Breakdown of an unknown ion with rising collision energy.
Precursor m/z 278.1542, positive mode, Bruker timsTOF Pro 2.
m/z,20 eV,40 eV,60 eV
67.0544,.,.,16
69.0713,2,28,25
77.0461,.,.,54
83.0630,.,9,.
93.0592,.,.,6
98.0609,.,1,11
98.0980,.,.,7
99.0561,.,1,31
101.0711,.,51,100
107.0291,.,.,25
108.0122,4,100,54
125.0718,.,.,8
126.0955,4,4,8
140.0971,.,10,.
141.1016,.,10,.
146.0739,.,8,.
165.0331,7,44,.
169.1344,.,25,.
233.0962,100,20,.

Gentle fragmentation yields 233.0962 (C9H17N2O3S+) as the main ion, while stronger fragmentation makes 101.0711 (C4H9N2O+) the main ion.
1. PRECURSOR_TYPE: [M+H]+
2. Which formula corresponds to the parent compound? C11H23N3O3S
3. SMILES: CCNS(=O)(=O)CCNC(=O)N(C)CC1CCC1
